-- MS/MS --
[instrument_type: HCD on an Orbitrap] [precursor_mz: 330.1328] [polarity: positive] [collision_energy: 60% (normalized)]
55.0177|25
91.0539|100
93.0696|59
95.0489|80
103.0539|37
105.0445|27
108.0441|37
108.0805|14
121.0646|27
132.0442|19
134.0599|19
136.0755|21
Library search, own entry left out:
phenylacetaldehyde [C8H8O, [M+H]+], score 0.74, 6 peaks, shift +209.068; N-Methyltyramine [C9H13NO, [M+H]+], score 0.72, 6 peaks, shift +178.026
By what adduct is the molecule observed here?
[M+H]+
Candidate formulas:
C13H20ClN5O3 (+0.2 ppm), C18H19NO5 (-2.4 ppm), C10H21ClFN5O4 (-3.3 ppm); 23 CHNOPSFCl formulas within 5 ppm
Empirical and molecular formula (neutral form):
C18H19NO5
Which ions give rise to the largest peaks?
95.0489 C6H7O+; 93.0696 C7H9+; 91.0539 C7H7+
What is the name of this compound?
4-oxo-4-[4-(2-phenoxyethoxy)anilino]butanoic acid
Elucidated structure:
O=C(O)CCC(=O)Nc1ccc(OCCOc2ccccc2)cc1
